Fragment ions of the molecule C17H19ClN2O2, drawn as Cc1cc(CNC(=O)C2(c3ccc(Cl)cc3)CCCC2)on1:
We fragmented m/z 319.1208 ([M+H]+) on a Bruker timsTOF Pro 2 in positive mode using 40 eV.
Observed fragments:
mz:125.016 | relInt:1000 | ann:C7H6Cl+
mz:179.063 | relInt:246 | ann:C11H12Cl+
mz:96.045 | relInt:113 | ann:C5H6NO+
mz:67.054 | relInt:37 | ann:C5H7+
CCS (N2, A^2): 177.2
